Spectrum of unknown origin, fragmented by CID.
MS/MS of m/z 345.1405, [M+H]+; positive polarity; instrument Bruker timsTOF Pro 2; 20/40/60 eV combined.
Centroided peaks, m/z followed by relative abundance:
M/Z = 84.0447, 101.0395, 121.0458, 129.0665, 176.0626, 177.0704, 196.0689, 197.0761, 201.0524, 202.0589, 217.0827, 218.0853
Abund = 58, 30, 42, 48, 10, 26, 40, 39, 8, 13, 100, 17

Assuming [M+H]+, subtracting the adduct gives 345.1405 - 1.0073 = 344.1332 Da for the neutral.
Of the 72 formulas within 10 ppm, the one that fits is C19H18F2N2O2 (-1.2 ppm, RDBE 11).
What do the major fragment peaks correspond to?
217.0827 C14H11F2+, loss of C5H8N2O2
197.0761 C14H10F+, loss of C5H9FN2O2
177.0704 C14H9+, loss of C5H10F2N2O2
176.0626 C11H9FO+, loss of C8H10FN2O
129.0665 C5H9N2O2+, loss of C14H10F2
84.0447 C4H6NO+, loss of C15H13F2NO
Cleavage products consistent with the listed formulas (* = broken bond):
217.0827 *C(Cc1cccc(F)c1)c1cccc(F)c1
129.0665 *NC(=O)C1CCC(=O)N1
84.0447 *C1CCC(=O)N1
ID: O=C1CCC(C(=O)NC(Cc2cccc(F)c2)c2cccc(F)c2)N1  FORMULA: C19H18F2N2O2
